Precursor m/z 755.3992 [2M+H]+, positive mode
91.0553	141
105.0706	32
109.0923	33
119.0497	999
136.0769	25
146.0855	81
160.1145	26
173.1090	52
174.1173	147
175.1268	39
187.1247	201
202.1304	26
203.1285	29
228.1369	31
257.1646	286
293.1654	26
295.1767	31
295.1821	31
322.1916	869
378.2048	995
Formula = C20H23N7O
Precursor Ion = C40H47N14O2+
Fragments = 378.2048 C20H24N7O+, 187.1247 C12H15N2+, 119.0497 C8H7O+
Smiles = Cc1ccccc1C(=O)NCC12CCCC1CN(c1ccc3nnnn3n1)C2
Instrument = Bruker timsTOF Pro 2
Collision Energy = 60 eV
Ccs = 271.8
